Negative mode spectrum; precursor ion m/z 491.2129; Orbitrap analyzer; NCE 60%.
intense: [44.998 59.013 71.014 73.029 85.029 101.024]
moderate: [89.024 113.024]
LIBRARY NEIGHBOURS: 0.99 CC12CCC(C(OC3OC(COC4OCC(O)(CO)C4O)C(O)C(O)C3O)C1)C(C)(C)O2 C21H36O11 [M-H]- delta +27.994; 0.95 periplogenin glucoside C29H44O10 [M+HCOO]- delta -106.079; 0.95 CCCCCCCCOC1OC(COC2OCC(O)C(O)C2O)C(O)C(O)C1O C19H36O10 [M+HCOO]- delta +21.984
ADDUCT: [M+HCOO]-
NEUTRAL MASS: 446.2152
FORMULA: C21H34O10
NP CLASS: Terpenoids > Monoterpenoids > Pinane monoterpenoids
SMILES: CC1(C)C2CC=C(COC3OC(COC4OCC(O)C(O)C4O)C(O)C(O)C3O)C1C2
NAME: [(1S,5R)-6,6-Dimethylbicyclo[3.1.1]hept-2-en-2-yl]methyl 6-O-alpha-L-arabinopyranosyl-beta-D-glucopyranoside
